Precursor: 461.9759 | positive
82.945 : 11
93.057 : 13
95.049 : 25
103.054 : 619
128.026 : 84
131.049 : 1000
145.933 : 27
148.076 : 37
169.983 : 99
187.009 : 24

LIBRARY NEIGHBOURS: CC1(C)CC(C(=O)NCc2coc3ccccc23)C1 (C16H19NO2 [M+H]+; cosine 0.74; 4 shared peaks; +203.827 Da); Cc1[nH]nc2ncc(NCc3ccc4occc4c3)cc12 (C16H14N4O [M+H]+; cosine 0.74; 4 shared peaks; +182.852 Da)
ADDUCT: [M+H]+
FORMULA: C18H15Cl4N3OS
SMILES: O=C(C=Cc1ccccc1)NC(NC(=S)Nc1ccc(Cl)cc1)C(Cl)(Cl)Cl
INSTRUMENT: Orbitrap ID-X
COLLISION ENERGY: 60% (normalized)
